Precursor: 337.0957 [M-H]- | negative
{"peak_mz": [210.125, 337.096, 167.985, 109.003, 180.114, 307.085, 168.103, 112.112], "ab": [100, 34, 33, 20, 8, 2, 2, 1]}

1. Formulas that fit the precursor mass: C12H23ClF3O3P (+1.3 ppm), C12H17F3N4O2S (+1.6 ppm), C17H14N4O4 (+4.4 ppm), C17H15ClN6 (-5.0 ppm), C9H21F2N2O7P (-7.3 ppm); 83 CHNOPSFCl formulas within 10 ppm
2. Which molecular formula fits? C12H17F3N4O2S
3. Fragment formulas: 167.985 C3HF3N3S-
4. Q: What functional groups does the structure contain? urea, morpholine, trifluoromethyl
5. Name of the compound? 3-(2-methylpropyl)-N-[5-(trifluoromethyl)-1,3,4-thiadiazol-2-yl]morpholine-4-carboxamide
6. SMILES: CC(C)CC1COCCN1C(=O)Nc1nnc(C(F)(F)F)s1
7. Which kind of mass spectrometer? Bruker timsTOF Pro 2
8. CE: 40 eV
9. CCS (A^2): 174.6
